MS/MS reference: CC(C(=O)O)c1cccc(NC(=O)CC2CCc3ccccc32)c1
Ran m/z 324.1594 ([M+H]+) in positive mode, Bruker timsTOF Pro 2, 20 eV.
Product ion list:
117.0703 62 C9H9+
120.0811 22 C8H10N+
122.0969 94 C8H12N+
131.0860 74 C10H11+
278.1545 999 C19H20NO+
324.1591 56 C20H22NO3+
